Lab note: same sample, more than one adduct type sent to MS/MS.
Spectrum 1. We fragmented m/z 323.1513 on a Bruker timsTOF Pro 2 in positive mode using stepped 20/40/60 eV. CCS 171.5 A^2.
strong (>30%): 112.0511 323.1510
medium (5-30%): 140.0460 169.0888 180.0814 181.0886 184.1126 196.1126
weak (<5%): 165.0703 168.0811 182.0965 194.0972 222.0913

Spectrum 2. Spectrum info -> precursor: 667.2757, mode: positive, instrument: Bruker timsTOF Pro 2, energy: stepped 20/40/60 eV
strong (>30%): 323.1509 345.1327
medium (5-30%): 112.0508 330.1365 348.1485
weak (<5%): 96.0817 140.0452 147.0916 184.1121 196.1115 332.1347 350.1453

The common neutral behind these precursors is 322.1440 from 323.1513 as [M+H]+; 322.1432 from 667.2757 as [2M+Na]+.
formula	C18H18N4O2
fragments	from the [2M+Na]+ precursor, 345.1327 C18H18N4NaO2+, 140.0452 C5H6N3O2+, 112.0508 C4H6N3O+
smiles	C(=O)(Cn1ncn(C)c1=O)N(C)c1ccccc1-c1ccccc1
